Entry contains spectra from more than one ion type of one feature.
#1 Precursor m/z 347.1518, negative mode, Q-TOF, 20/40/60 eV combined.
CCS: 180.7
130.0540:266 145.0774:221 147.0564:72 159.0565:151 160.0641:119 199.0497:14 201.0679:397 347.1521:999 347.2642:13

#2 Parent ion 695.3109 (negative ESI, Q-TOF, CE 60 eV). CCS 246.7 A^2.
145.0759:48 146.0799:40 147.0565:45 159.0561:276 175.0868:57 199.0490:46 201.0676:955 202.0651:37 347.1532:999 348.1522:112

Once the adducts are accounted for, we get 348.1591 from 347.1518 as [M-H]-, 348.1591 from 695.3109 as [2M-H]-.
{"formula": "C20H20N4O2", "fragments": "from the [2M-H]- precursor, 347.1532 C20H19N4O2-, 201.0676 C11H9N2O2-, 175.0868 C10H11N2O-, 159.0561 C9H7N2O-, 145.0759 C9H9N2-", "smiles": "Cc1[nH]c(=O)c(C#N)c(C)c1CCC(=O)Nc1ccc2ccn(C)c2c1"}
